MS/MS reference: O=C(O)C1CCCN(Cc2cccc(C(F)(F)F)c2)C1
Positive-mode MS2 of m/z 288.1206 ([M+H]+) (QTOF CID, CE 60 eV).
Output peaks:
109.0458 999
159.0424 844 C8H6F3+
119.0299 192
139.0362 117
99.0236 72
83.0300 63
133.0267 21
